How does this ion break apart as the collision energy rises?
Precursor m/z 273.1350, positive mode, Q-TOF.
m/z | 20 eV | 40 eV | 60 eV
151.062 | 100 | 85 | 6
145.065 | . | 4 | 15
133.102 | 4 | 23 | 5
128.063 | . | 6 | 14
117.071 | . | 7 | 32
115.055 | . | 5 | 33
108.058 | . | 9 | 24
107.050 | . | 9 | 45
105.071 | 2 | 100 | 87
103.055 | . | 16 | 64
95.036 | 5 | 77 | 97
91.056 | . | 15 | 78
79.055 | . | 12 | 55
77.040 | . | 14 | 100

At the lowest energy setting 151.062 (C6H7N4O+) is the base peak; at the highest, 77.040 (C6H5+) is.
ADDUCT: [M+H]+
FORMULA: C14H16N4O2
SMILES: Cc1cc(C)cc(OCC(O)Cn2cnc(C#N)n2)c1
